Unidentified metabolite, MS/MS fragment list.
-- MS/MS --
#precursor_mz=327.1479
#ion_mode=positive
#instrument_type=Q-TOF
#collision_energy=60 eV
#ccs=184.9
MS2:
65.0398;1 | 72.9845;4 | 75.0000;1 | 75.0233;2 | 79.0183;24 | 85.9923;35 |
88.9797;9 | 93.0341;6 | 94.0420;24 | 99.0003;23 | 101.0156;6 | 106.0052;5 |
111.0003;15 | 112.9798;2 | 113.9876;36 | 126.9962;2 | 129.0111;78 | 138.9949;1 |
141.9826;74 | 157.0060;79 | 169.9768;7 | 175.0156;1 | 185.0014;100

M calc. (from [M+H]+): 327.1479 - 1.0073 = 326.1406 Da
10 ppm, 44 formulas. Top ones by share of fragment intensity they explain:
C16H23ClN2O3 +2.8 ppm, 100%
C15H23N2O4P +3.3 ppm, 100%
C10H24ClN6O2P +5.9 ppm, 74%
C10H18N10OS +6.3 ppm, 81%
C9H20ClFN8O2 +7.5 ppm, 75%
The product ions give C16H23ClN2O3 and C15H23N2O4P the same support; formula: C16H23ClN2O3 (+2.8 ppm, RDBE 6).
Annotated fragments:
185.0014 C8H6ClO3+, loss of C8H18N2
157.0060 C7H6ClO2+, loss of C9H18N2O
129.0111 C6H6ClO+, loss of C10H18N2O2
111.0003 C6H4Cl+, loss of C10H20N2O3
93.0341 C6H5O+, loss of C10H19ClN2O2
79.0183 C5H3O+, loss of C11H21ClN2O2
Verdict: COc1cc(C(=O)N2CCCNCC2)cc(Cl)c1OC(C)C (formula C16H23ClN2O3).
